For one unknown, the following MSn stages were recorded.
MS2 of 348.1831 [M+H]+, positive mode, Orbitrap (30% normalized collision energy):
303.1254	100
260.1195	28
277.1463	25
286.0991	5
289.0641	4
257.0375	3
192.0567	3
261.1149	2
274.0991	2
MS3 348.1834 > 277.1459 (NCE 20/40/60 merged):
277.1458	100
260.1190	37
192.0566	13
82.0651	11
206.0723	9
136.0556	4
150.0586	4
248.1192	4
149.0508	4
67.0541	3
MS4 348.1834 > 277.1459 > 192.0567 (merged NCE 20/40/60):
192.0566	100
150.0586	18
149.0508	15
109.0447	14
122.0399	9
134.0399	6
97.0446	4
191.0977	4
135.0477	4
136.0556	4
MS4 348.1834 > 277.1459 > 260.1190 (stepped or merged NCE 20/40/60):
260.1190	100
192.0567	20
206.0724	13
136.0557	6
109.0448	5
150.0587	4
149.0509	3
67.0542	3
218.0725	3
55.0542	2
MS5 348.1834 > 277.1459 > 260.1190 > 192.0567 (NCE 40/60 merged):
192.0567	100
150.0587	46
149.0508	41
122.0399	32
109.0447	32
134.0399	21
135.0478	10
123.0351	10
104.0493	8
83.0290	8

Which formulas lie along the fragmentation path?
C17H23FN5O2+ -(C3H5NO)-> C14H18FN4O+ -(C5H11N)-> C9H7FN3O+
C17H23FN5O2+ -(C3H5NO)-> C14H18FN4O+ -(H3N)-> C14H15FN3O+ -(C5H8)-> C9H7FN3O+
- Composition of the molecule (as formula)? C17H22FN5O2
- SMILES: CCNC(=O)N1CCC(Cc2n[nH]c(=O)n2-c2ccccc2F)CC1
